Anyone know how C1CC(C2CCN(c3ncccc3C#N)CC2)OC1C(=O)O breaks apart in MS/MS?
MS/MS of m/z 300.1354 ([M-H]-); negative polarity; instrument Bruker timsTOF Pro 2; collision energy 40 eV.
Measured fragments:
# dominant
300.1336 118.0402 72.9922
# intermediate
198.1007 169.0877 151.0725 123.0820 117.0458
# minor
107.0863
